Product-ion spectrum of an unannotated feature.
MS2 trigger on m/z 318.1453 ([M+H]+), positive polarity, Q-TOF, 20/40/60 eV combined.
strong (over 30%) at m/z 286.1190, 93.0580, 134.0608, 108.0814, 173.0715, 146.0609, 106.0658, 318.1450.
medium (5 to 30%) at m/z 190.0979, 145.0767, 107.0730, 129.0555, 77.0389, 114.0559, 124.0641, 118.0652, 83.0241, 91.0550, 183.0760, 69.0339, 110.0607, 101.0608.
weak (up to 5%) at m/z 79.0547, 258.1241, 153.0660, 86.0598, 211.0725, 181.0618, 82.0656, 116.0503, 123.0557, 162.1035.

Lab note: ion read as [M+H]+, so M = 318.1453 - 1.0073 = 317.1380 Da.
Only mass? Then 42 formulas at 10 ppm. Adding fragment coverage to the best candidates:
C9H19N9O2S -0.7 ppm, 89%
C16H19N3O4 +1.5 ppm, 100%
C10H20N7O3P +4.7 ppm, 92%
C9H16FN9O3 +6.3 ppm, 100%
Rather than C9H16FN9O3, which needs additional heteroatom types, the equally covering C16H19N3O4 is selected (+1.5 ppm, RDBE 9).
My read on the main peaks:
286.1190 C15H16N3O3+, loss of methanol (CH4O)
190.0979 C10H12N3O+, loss of C6H8O3
146.0609 C9H8NO+, loss of C7H12N2O3
134.0608 C8H8NO+, loss of C8H12N2O3
108.0814 C7H10N+, loss of C9H10N2O4
107.0730 C7H9N+, loss of C9H11N2O4
106.0658 C7H8N+, loss of C9H12N2O4
93.0580 C6H7N+, loss of C10H13N2O4
77.0389 C6H5+, loss of C10H15N3O4; phenyl
Solution: methyl 3-(3-{[methyl(phenyl)carbamoyl]methyl}-1,2,4-oxadiazol-5-yl)butanoate (C16H19N3O4), SMILES COC(=O)CC(C)c1nc(CC(=O)N(C)c2ccccc2)no1.
